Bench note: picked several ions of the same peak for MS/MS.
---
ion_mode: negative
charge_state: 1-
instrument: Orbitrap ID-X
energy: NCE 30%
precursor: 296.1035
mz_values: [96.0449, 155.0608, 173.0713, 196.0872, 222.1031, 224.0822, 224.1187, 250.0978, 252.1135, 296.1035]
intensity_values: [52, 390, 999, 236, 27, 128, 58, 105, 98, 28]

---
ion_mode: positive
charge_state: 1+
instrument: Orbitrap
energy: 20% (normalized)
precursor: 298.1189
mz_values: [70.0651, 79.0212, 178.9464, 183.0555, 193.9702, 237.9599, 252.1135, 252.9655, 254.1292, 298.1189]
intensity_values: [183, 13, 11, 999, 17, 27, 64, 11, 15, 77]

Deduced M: 297.1108 from 296.1035 as [M-H]-; 297.1116 from 298.1189 as [M+H]+.
{"formula": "C16H15N3O3", "fragments": "from the [M+H]+ precursor, 252.1135 C15H14N3O+, 183.0555 C11H7N2O+, 70.0651 C4H8N+", "smiles": "O=C(O)C1CCCN1C(=O)c1ccc(-c2cncnc2)cc1"}
